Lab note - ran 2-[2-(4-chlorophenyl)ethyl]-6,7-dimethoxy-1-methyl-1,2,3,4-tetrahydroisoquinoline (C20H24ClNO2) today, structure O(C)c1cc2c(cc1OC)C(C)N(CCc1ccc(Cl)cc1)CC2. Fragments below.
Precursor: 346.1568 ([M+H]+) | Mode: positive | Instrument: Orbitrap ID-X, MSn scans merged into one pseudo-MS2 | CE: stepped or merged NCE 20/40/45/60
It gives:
51.0229|22 = C4H3+
77.0385|55 = C6H5+
78.0463|11 = C6H6+
91.0542|15 = C7H7+
95.0491|26 = C6H7O+
103.0542|83 = C8H7+
104.0620|12 = C8H8+
121.0648|7 = C8H9O+
139.0309|100 = C8H8Cl+
149.0597|6 = C9H9O2+
160.0884|9
163.0754|40 = C10H11O2+
164.0833|11
168.0576|38 = C9H11ClN+
178.0989|31
179.1068|45 = C11H15O2+
191.1070|8 = C12H15O2+
193.1223|32 = C12H17O2+
346.1572|73 = C20H25ClNO2+
